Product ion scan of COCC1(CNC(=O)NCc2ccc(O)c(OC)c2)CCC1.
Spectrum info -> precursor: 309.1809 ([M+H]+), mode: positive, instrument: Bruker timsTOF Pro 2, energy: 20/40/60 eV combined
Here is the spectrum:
mz[137.060] = 100
mz[130.123] = 45
mz[81.071] = 42
mz[122.036] = 21
mz[173.129] = 18
mz[94.042] = 18
mz[98.097] = 14
mz[141.103] = 9
mz[79.055] = 9
mz[309.183] = 6
mz[88.040] = 5
mz[277.154] = 4
mz[156.103] = 3
mz[77.040] = 3
mz[113.097] = 2
mz[153.104] = 2
CCS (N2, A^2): 256.7
